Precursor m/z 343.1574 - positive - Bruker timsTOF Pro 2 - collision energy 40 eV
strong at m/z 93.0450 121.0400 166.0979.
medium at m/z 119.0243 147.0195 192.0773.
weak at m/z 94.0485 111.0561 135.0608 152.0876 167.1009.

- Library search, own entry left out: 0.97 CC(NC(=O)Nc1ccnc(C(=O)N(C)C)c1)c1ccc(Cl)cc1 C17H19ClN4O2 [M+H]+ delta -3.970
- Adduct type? [M+H]+
- So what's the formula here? C18H19FN4O2
- Looking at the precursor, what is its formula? C18H20FN4O2+
- Molecular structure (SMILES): CN(C)C(=O)c1cc(NC(=O)NC2(c3ccccc3F)CC2)ccn1
